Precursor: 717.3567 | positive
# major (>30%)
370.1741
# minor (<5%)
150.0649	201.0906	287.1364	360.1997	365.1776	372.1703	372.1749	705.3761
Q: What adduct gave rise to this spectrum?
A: [2M+Na]+
Q: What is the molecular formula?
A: C18H25N3O4
Q: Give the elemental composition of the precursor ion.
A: C36H50N6NaO8+
Q: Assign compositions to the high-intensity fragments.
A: 370.1741 C18H25N3NaO4+
Q: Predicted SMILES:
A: Cc1cocc1C(=O)N1CC(NC(=O)C2(C)CNC(=O)C2)C(C)(C)C1
Q: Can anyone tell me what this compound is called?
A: N-[4,4-dimethyl-1-(4-methylfuran-3-carbonyl)pyrrolidin-3-yl]-3-methyl-5-oxopyrrolidine-3-carboxamide
Q: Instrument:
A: Bruker timsTOF Pro 2
Q: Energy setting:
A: 20/40/60 eV combined
Q: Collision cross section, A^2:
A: 260.2
